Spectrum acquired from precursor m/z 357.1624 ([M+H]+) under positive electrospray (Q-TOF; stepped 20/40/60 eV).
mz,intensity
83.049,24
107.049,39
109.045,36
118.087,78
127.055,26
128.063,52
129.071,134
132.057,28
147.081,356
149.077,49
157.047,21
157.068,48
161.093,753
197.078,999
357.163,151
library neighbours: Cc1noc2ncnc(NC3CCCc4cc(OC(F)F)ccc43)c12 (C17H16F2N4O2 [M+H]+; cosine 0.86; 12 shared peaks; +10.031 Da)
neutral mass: 356.1548
candidate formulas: C17H22F2N2O4 (+1.0 ppm), C15H24F4N2OS (+1.6 ppm), C13H21FN8OS (+2.3 ppm), C12H25FN4O5S (+6.0 ppm), C18H29O3PS (-6.7 ppm); 70 CHNOPSFCl formulas within 10 ppm
formula: C17H22F2N2O4
fragments: 197.078 C11H11F2O+; 161.093 C6H13N2O3+; 128.063 C10H8+; 118.087 C5H12NO2+; 107.049 C7H7O+
smiles: O=C(NCC1(CO)COC1)NC1CCCc2cc(OC(F)F)ccc21
